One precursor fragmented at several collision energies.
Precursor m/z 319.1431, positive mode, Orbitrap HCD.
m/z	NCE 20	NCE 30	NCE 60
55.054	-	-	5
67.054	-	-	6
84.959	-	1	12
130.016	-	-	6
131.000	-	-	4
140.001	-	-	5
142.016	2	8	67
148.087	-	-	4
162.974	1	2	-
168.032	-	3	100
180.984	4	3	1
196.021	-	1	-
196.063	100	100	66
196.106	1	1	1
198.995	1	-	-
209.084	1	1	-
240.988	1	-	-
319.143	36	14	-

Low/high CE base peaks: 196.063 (C9H11ClN3+) / 168.032 (C7H7ClN3+).
Question: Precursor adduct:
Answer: [M+H]+
Question: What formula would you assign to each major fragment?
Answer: 196.063 C9H11ClN3+; 168.032 C7H7ClN3+; 142.016 C5H5ClN3+
Question: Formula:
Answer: C15H19ClN6
Question: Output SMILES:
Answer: Cc1cnc(N(C)C2CCCN(c3ncc(Cl)cn3)C2)nc1
